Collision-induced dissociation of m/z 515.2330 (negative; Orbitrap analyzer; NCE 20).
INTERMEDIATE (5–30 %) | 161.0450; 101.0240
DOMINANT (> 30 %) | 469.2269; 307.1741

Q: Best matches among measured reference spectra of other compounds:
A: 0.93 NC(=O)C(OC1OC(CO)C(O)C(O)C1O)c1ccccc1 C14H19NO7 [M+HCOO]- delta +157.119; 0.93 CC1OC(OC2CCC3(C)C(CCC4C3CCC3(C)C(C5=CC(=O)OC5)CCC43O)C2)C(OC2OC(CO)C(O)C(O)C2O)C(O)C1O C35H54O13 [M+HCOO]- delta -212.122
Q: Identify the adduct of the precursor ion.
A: [M+HCOO]-
Q: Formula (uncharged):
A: C20H38O12
Q: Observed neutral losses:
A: CH2O2 (formic acid from the adduct) to 469.2269
Q: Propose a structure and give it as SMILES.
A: CC(C)CCC(O)CCOC1OC(CO)C(O)C(O)C1OC1OC(CO)C(O)C(O)C1O
